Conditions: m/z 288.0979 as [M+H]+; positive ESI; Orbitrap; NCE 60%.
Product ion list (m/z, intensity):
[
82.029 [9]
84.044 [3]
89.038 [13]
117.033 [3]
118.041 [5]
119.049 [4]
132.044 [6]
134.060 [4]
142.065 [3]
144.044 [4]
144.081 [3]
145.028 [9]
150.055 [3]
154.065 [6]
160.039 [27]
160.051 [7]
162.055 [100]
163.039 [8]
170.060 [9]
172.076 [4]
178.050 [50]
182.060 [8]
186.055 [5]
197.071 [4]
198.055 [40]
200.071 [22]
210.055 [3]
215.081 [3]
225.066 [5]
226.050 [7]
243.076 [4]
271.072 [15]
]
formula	C14H13N3O4
smiles	NCc1cccc2c1C(=O)N(C1CCC(=O)NC1=O)C2=O
